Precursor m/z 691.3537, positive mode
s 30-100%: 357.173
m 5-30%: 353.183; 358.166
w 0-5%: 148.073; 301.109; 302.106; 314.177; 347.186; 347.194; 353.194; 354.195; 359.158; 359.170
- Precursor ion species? [2M+Na]+
- Assigned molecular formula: C17H26N4OS
- What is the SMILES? Cc1ccc(CNC(=O)NC(C)c2cn(C(C)(C)C)nc2C)s1
- Instrument: Bruker timsTOF Pro 2
- Collision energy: 20/40/60 eV combined
- CCS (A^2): 258.6
